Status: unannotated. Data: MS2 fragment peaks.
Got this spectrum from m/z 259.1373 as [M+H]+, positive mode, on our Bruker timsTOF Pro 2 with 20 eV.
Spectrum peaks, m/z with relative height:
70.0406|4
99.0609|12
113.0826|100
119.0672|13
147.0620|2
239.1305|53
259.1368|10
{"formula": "C11H16F2N4O", "smiles": "CN(Cc1ncn[nH]1)C(=O)C1CCC(F)(F)CC1"}
